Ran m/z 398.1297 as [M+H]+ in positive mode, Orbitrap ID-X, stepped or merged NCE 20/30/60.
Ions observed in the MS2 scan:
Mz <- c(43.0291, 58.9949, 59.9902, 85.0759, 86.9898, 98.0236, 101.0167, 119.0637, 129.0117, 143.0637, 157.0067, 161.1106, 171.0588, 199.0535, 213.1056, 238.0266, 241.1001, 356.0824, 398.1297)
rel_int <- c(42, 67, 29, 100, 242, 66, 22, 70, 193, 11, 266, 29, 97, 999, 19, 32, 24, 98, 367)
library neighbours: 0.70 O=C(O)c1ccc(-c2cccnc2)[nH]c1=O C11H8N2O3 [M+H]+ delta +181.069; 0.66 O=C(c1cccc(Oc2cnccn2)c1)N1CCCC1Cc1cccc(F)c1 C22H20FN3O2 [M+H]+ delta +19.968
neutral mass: 397.1227
formula: C18H24ClN3O3S
fragments: 356.0824 C15H19ClN3O3S+; 238.0266 C11H9ClNO3+; 199.0535 C8H11N2O2S+; 171.0588 C7H11N2OS+; 98.0236 C4H4NO2+; 86.9898 C3H3OS+; 85.0759 C4H9N2+; 58.9949 C2H3S+
name: N-(5-chloro-2-methoxyphenyl)-2-[3-isopropyl-2-(isopropylimino)-4-oxo-1,3-thiazolidin-5-yl]acetamide
smiles: C(C)(C)N1C(=O)C(CC(=O)Nc2cc(Cl)ccc2OC)SC1=NC(C)C
